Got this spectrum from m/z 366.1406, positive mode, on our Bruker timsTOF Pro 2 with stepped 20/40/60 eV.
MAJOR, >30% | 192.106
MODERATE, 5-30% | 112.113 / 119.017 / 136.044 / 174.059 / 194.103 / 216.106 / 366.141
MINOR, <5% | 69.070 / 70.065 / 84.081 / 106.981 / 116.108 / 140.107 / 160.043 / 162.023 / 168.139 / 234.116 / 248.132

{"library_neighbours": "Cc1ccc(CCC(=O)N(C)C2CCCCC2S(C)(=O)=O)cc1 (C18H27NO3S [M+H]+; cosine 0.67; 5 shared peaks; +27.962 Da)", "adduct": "[M+H]+", "formula": "C15H27NO5S2", "precursor_ion": "C15H28NO5S2+", "fragments": "216.106 C10H18NO2S+; 192.106 C8H18NO2S+; 174.059 C7H12NO2S+; 168.139 C10H18NO+; 136.044 C4H10NO2S+; 119.017 C4H7O2S+; 112.113 C7H14N+", "groups": "amide; sulfone", "smiles": "C1CCCC1S(=O)(=O)CC(=O)N(CCCC)C1CCS(=O)(=O)C1", "name": "N-butyl-2-(cyclopentanesulfonyl)-N-(1,1-dioxo-1lambda6-thiolan-3-yl)acetamide"}
